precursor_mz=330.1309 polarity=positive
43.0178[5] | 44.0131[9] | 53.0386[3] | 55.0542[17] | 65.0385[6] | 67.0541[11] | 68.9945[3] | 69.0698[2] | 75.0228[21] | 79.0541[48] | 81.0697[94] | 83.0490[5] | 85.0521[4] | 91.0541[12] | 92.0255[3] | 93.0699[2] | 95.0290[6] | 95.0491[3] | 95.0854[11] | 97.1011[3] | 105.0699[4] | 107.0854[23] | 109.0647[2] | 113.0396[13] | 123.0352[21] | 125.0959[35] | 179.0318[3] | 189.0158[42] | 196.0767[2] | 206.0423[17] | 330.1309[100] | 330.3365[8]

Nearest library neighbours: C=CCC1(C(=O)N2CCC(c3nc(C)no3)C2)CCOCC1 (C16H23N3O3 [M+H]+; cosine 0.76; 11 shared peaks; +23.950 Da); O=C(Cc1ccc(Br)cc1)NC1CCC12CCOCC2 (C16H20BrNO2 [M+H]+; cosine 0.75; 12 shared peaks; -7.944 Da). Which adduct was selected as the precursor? [M+H]+. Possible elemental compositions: C14H20F5NS (-0.1 ppm), C16H18F3NO3 (-0.8 ppm), C13H25ClFNO3S (+2.6 ppm), C13H19N3O7 (+4.0 ppm); 28 CHNOPSFCl formulas within 5 ppm. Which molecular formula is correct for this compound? C16H18F3NO3. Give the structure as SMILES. O=C(NC1CCC12CCOCC2)c1cccc(OC(F)(F)F)c1. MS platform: Orbitrap ID-X, MSn scans merged into one pseudo-MS2. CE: NCE 20/30/40/60 merged.
